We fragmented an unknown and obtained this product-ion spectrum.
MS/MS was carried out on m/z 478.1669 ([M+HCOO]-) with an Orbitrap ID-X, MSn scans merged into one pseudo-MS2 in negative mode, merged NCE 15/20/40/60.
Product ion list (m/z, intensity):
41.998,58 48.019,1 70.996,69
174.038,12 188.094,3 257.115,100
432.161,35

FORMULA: C22H23N7OS
SMILES: Cc1cc(C)n(-c2cc(NCCNC(=O)c3sc(-c4ccccc4)nc3C)ncn2)n1
